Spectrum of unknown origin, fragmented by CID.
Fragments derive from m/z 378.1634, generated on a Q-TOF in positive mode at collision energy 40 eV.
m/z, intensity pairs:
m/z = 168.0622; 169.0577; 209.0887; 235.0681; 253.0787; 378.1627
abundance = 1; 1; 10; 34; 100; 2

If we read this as [M+H]+, the neutral should be 378.1634 - 1.0073 = 377.1561 Da.
formula_candidates=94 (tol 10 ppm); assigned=C19H21F2N3O3; error=+2.7 ppm; rdbe=10
Product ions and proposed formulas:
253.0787 C12H11F2N2O2+, loss of C7H11NO
235.0681 C12H9F2N2O+, loss of C7H13NO2
209.0887 C11H11F2N2+, loss of C8H11NO3
Candidate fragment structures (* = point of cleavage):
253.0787 *OC(=O)c1c(C)nn(-c2ccc(F)cc2F)c1C
235.0681 *C(=O)c1c(C)nn(-c2ccc(F)cc2F)c1C
209.0887 *c1c(C)nn(-c2ccc(F)cc2F)c1C
Top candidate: (cyclopentylcarbamoyl)methyl 1-(2,4-difluorophenyl)-3,5-dimethyl-1H-pyrazole-4-carboxylate, C19H21F2N3O3, SMILES Cc1nn(-c2ccc(F)cc2F)c(C)c1C(=O)OCC(=O)NC1CCCC1
